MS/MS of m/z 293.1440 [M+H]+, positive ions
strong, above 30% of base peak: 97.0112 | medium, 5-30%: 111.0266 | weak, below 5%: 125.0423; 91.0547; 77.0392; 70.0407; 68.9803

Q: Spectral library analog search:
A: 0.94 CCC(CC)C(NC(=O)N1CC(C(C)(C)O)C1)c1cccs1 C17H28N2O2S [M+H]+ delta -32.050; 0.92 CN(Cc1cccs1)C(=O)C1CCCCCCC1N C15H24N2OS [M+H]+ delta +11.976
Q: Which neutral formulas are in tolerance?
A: C14H20N4OS (+3.2 ppm), C10H20N4O6 (-5.3 ppm), C8H20ClF3N6 (-7.8 ppm), C11H24N4OS2 (-8.3 ppm), C15H21N2O2P (+9.1 ppm); 25 CHNOPSFCl formulas within 10 ppm
Q: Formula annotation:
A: C14H20N4OS
Q: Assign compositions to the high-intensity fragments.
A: 97.0112 C5H5S+, 70.0407 C2H4N3+
Q: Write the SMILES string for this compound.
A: CCC(CC)C(NC(=O)Cn1cncn1)c1cccs1
Q: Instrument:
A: Bruker timsTOF Pro 2
Q: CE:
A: 60 eV
Q: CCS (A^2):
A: 178.3
